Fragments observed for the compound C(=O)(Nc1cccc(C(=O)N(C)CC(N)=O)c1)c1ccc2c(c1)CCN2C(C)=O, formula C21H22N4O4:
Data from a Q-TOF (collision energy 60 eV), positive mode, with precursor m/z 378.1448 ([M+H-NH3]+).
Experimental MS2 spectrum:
Large: [146.0605 [C9H8NO+], 188.0711 [C11H10NO2+]]
Medium: [118.0654 [C8H8N+]]
Small: [144.0448 [C9H6NO+], 219.0919 [C15H11N2+], 237.1017 [C15H13N2O+]]
